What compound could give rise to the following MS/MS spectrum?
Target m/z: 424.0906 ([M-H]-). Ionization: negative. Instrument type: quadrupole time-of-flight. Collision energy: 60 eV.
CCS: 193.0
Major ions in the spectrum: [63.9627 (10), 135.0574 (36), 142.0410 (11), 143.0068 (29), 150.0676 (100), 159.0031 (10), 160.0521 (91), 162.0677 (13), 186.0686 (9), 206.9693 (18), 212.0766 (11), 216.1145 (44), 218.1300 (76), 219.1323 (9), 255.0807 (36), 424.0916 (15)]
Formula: C19H21ClFN3O3S
Smiles: Cc1cc(S(=O)(=O)Nc2cc(C(N)=O)ccc2N2CCCCC2)c(Cl)cc1F
